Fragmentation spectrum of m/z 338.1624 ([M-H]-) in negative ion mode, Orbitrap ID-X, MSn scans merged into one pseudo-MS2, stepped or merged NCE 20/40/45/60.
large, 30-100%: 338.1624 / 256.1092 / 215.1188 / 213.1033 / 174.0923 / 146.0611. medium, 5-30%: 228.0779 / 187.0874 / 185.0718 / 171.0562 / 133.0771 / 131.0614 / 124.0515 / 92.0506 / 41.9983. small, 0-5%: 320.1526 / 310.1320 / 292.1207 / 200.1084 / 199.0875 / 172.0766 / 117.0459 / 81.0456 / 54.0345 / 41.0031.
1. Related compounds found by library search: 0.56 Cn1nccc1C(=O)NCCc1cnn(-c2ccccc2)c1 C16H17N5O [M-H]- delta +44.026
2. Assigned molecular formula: C18H21N5O2
3. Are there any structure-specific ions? 41.9983 = cyanate
4. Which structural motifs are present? amide, benzene ring, pyrazole
5. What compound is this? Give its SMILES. CC(=NNC(=O)c1ccn(C)n1)c1ccc(NC(=O)C2CCC2)cc1
